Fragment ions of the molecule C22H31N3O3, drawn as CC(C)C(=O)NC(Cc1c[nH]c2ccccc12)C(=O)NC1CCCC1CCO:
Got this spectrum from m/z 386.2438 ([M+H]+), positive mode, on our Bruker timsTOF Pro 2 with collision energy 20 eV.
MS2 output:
95.086,6 <C7H11+> / 113.097,4 <C7H13O+> / 130.123,100 <C7H16NO+> / 159.092,4 <C10H11N2+> / 188.071,2 / 229.134,34 <C14H17N2O+> / 257.129,32 <C15H17N2O2+> / 386.244,8 <C22H32N3O3+>
Ion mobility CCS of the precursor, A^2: 192.9
